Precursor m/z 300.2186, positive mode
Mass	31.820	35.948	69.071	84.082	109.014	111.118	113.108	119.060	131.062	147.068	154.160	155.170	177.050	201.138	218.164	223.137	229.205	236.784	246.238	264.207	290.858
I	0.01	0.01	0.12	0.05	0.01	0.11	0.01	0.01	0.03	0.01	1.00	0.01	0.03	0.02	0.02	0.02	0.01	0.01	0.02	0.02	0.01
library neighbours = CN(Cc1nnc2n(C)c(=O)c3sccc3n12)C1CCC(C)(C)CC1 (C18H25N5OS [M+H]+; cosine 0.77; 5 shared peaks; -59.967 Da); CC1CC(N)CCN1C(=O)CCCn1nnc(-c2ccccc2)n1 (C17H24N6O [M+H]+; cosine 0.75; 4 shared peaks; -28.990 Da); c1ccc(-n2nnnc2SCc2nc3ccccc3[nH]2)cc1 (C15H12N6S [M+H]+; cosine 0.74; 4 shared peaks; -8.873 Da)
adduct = [M+H]+
candidate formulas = C17H25N5 (+1.1 ppm), C14H26FN5O (-2.7 ppm), C16H30ClN3 (-5.0 ppm), C16H29NO4 (+5.6 ppm); 5 CHNOPSFCl formulas within 10 ppm
formula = C17H25N5
fragments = 154.160 C10H20N+, 111.118 C8H15+, 69.071 C5H9+
groups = tertiary amine, benzene ring
smiles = CCC1CCC(N(C)Cc2nnnn2-c2ccccc2)CC1
instrument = Bruker timsTOF Pro 2
collision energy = 40 eV
ccs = 223.9
